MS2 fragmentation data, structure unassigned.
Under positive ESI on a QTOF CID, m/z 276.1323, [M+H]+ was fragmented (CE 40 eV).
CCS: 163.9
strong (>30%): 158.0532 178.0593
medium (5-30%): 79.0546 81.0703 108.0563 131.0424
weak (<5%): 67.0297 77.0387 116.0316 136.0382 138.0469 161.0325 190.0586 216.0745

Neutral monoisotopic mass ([M+H]+): 276.1323 - 1.0073 = 275.1250 Da
Of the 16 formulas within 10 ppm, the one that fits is C12H16F3N3O (+1.7 ppm, RDBE 5).
Proposed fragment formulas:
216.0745 C9H9F3N3+, loss of C3H8O
178.0593 C6H7F3N3+, loss of C6H10O
81.0703 C6H9+, loss of C6H8F3N3O
79.0546 C6H7+, loss of C6H10F3N3O
Pretty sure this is (1r,4r)-4-{[4-methyl-6-(trifluoromethyl)pyrimidin-2-yl]amino}cyclohexan-1-ol, C12H16F3N3O, SMILES Cc1cc(C(F)(F)F)nc(NC2CCC(O)CC2)n1.
